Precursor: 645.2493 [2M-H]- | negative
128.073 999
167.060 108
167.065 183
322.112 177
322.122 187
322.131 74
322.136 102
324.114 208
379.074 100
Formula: C17H22ClNO3
Precursor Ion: C34H43Cl2N2O6-
Smiles: CC(C)C(C(=O)N1CCC(C(=O)O)CC1)c1cccc(Cl)c1
Instrument: Bruker timsTOF Pro 2
Collision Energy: 60 eV
Ccs: 259.9
